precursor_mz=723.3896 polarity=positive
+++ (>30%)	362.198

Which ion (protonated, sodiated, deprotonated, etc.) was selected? [2M+H]+
What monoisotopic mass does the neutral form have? 361.1903
Formula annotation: C21H23N5O
Assign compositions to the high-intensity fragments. 362.198 C21H24N5O+
MS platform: Bruker timsTOF Pro 2
CE: 40 eV
CCS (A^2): 271.8
